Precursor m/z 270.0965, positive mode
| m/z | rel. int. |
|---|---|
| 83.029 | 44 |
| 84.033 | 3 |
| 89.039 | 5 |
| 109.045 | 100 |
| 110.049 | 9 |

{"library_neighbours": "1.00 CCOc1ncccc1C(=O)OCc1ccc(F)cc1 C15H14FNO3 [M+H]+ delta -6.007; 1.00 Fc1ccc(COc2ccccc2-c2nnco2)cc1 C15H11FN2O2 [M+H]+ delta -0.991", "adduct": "[M+H]+", "candidate_formulas": "C7H16ClN5O4 (+0.5 ppm), C10H17F2NO3S (-1.8 ppm), C13H16FNO2S (+2.4 ppm), C16H15NOS (+6.6 ppm); 18 CHNOPSFCl formulas within 10 ppm", "formula": "C13H16FNO2S", "smiles": "O=C(CS(=O)Cc1ccccc1F)NCC1CC1", "instrument": "Bruker timsTOF Pro 2", "collision_energy": "60 eV", "ccs": "155.8"}
